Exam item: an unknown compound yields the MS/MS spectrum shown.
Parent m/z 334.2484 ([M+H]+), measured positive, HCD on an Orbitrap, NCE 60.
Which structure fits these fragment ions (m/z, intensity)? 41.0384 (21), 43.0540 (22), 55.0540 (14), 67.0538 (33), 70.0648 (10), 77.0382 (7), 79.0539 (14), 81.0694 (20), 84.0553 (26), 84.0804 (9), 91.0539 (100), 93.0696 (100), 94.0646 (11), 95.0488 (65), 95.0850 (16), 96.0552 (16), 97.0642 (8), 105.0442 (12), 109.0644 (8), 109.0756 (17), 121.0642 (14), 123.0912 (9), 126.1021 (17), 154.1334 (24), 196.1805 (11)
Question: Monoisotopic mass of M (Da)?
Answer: 333.2416
Question: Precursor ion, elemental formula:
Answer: C19H32N3O2+
Question: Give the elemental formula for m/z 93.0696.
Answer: C7H9+
Question: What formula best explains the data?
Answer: C19H31N3O2
Question: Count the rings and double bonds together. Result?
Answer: 6
Question: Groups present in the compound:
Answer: amide, pyrazole
Question: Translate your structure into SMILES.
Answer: CC(C)CCn1ncc(NC(=O)C2CC23CCOCC3)c1C(C)C
